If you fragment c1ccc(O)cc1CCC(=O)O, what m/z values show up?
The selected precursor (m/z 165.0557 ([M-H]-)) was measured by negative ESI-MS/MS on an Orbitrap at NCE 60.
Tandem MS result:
41.003	21	C2HO-
92.026	13	C6H4O-
106.042	100	C7H6O-
119.050	79	C8H7O-
121.029	49
